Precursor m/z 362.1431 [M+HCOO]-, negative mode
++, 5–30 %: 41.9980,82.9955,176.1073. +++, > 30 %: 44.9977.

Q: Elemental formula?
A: C18H23NO2S
Q: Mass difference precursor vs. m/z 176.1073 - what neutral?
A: C8H10O3S
Q: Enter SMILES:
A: CC(C)(C)c1ccc(C(=O)NCCC(O)c2cccs2)cc1
Q: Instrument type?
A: Orbitrap ID-X
Q: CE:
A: NCE 60%
